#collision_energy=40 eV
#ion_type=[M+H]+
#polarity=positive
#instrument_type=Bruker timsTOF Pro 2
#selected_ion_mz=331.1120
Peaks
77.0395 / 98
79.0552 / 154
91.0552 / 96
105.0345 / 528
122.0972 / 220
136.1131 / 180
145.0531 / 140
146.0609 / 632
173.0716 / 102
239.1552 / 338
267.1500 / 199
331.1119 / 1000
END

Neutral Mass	330.1038
Precursor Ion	C17H19N2O3S+
Diagnostic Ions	77.0395 = phenyl
Formula	C17H18N2O3S
Smiles	O=S(=O)(c1cnc(-c2ccccc2)o1)N1CC2CC3CC2C1C3
